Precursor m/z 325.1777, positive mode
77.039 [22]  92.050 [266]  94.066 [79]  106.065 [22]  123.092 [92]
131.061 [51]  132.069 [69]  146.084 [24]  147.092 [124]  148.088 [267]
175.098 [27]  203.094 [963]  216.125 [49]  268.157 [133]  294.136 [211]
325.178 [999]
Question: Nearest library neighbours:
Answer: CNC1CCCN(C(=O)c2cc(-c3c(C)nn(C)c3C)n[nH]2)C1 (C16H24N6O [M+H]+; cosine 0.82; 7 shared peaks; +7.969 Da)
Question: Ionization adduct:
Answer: [M+H]+
Question: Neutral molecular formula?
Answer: C17H20N6O
Question: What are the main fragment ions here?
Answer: 294.136 C16H16N5O+, 203.094 C10H11N4O+, 123.092 C7H11N2+, 94.066 C6H8N+, 92.050 C6H6N+
Question: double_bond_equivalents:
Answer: 11
Question: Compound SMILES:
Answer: Cc1nn(C)c(C)c1-c1cc(C(=O)N(C)Cc2cccnc2)[nH]n1
Question: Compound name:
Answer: N,1',3',5'-tetramethyl-N-[(pyridin-3-yl)methyl]-1H,1'H-[3,4'-bipyrazole]-5-carboxamide
Question: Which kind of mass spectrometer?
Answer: Bruker timsTOF Pro 2
Question: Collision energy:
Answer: 20/40/60 eV combined
Question: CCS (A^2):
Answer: 190.5
